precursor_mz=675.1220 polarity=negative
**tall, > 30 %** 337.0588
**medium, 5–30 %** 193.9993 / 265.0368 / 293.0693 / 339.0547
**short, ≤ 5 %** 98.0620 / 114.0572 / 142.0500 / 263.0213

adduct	[2M-H]-
formula	C13H14ClF3N2O3
smiles	CC(C(=O)O)N(C)CC(=O)Nc1ccc(Cl)c(C(F)(F)F)c1
instrument	Bruker timsTOF Pro 2
collision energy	stepped 20/40/60 eV
ccs	242.3
